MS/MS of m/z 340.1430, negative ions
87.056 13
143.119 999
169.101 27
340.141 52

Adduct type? [M-H]-. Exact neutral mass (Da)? 341.1506. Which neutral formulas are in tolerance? C16H24ClN3O3 (-1.0 ppm), C9H24ClN9OS (-3.0 ppm), C14H23N5O3S (-5.5 ppm); 42 CHNOPSFCl formulas within 10 ppm. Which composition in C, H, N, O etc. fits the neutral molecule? C16H24ClN3O3. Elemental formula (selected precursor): C16H23ClN3O3-. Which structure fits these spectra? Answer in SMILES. COc1cc(Cl)ccc1CNC(=O)NC(C)C(=O)NC(C)(C)C. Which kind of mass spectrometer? Bruker timsTOF Pro 2. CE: 20 eV. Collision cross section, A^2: 183.8.
